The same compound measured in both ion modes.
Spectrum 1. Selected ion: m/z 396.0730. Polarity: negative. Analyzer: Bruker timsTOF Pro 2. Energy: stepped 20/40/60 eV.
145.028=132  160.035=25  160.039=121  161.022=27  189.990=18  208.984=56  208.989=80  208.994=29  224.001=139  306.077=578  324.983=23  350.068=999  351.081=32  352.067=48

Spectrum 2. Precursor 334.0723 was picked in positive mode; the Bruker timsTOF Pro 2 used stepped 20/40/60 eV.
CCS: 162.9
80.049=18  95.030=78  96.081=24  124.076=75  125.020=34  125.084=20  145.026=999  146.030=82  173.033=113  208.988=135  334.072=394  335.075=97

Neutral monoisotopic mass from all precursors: 351.0748 from 396.0730 as [M+HCOO]-; 351.0756 from 334.0723 as [M+H-H2O]+.
Formula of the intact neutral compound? C14H16F3NO4S
Which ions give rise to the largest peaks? from the [M+H-H2O]+ precursor, 208.988 C7H4F3O2S+; 145.026 C7H4F3+; 125.020 C7H3F2+; 124.076 C7H10NO+
Any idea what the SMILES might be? O=C(O)CCC1CCCN1S(=O)(=O)c1cccc(C(F)(F)F)c1
